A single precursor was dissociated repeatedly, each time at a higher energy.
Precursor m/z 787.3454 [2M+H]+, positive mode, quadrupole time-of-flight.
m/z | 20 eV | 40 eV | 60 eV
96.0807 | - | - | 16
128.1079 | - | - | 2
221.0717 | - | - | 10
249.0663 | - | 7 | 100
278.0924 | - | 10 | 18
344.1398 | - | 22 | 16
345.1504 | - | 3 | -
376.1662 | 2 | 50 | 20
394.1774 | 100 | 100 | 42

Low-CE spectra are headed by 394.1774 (C22H24N3O4+); high-CE spectra are headed by 249.0663 (C15H9N2O2+).
- Provide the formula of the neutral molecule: C22H23N3O4
- Structure, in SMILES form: OC1(COC)CCN(C(=O)c2nn(-c3ccccc3)c(=O)c3ccccc23)CC1
